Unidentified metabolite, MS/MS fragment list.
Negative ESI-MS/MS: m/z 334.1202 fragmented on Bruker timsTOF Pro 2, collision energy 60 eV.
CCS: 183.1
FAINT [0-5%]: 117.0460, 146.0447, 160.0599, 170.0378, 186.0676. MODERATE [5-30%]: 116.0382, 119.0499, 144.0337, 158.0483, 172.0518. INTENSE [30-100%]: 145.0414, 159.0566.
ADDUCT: [M-H]-
FORMULA: C19H17N3O3
SMILES: CN(Cc1nc2ccccc2c(=O)[nH]1)C(=O)c1ccc2c(c1)COC2
